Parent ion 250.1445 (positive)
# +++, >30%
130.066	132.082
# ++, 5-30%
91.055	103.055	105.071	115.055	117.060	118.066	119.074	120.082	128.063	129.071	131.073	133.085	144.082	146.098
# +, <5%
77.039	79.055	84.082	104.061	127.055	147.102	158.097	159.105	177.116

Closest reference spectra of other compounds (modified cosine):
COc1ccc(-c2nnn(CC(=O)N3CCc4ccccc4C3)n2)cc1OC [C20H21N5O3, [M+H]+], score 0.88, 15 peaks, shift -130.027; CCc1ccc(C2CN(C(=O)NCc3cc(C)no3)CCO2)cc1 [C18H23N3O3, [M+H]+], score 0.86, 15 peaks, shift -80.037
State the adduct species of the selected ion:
[M+H]+
Formula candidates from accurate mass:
C11H20FNO4 (-1.7 ppm), C14H19NO3 (+2.9 ppm), C9H20ClN5O (+6.4 ppm); 8 CHNOPSFCl formulas within 10 ppm
What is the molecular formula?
C14H19NO3
Substructures:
carboxylic acid, tertiary amine, benzene ring, morpholine
Annotated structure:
CC1CN(C(C)C(=O)O)CC(c2ccccc2)O1
MS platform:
Bruker timsTOF Pro 2
Energy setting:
40 eV
Collision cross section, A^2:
160.7
